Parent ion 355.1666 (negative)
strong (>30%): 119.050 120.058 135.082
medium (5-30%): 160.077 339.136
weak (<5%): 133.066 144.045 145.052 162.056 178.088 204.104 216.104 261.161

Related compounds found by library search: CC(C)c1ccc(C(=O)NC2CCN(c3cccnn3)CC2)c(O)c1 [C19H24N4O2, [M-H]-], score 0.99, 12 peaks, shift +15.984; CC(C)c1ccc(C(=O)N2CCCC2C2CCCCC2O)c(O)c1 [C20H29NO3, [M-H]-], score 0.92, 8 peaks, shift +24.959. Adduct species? [M-H]-. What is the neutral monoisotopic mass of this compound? 356.1736. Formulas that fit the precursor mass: C20H24N2O4 (+0.8 ppm), C13H30ClN4O3P (-1.5 ppm), C14H30Cl2N4O2 (-2.0 ppm), C15H30F2N2OS2 (-8.1 ppm); 58 CHNOPSFCl formulas within 10 ppm. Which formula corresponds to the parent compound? C20H24N2O4. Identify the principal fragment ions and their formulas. 339.136 C19H19N2O4-; 160.077 C10H10NO-; 135.082 C9H11O-; 133.066 C9H9O-; 120.058 C8H8O-; 119.050 C8H7O-. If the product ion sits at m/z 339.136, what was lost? CH4. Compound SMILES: CC(C)c1ccc(C(=O)NC2CCN(C(=O)c3ccco3)CC2)c(O)c1. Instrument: Bruker timsTOF Pro 2. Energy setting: 60 eV. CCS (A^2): 197.3.
